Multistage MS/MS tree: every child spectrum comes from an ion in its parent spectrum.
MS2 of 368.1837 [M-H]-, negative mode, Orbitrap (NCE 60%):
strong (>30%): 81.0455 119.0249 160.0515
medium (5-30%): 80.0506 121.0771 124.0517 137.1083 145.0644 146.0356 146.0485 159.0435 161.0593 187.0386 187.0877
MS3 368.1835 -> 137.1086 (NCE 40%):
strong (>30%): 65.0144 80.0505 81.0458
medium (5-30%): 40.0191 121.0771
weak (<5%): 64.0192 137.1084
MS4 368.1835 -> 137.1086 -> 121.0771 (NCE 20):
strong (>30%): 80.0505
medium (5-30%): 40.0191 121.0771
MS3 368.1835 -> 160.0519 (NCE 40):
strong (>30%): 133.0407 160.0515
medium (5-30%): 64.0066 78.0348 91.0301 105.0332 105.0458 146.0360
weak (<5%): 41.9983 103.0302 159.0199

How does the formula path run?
C18H22N7O2- -(C10H9N5O2)-> C8H13N2- -(CH4)-> C7H9N2-
C18H22N7O2- -(C10H16N4O)-> C8H6N3O-
Question: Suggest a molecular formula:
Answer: C18H23N7O2
Question: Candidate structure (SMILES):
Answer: COc1ccc(NC(=O)c2cnn(C(C)(C)C)c2C)cc1-n1nnnc1C
